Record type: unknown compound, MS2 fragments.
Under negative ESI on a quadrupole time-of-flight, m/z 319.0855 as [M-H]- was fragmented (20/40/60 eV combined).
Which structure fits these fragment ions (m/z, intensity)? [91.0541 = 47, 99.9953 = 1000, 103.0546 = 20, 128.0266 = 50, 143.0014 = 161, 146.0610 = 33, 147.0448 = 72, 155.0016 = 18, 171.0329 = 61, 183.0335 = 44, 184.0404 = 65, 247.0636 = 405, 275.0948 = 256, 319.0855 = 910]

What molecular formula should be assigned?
C16H17ClN2O3
SMILES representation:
CCn1cc(Cl)cc1C(=O)NC(Cc1ccccc1)C(=O)O
